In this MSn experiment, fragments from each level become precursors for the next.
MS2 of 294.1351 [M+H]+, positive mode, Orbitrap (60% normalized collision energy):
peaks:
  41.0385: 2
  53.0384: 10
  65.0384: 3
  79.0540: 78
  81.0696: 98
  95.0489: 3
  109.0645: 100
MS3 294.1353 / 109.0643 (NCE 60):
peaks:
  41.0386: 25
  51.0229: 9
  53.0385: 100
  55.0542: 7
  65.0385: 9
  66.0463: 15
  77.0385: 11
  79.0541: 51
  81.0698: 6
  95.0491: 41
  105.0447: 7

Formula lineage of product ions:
C16H16N5O+, minus C9H7N5 gives C7H9O+
1. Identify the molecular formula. C16H15N5O
2. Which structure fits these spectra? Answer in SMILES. CC1=C(C(=O)Nc2cnn(-c3ncccc3C#N)c2)CCC1
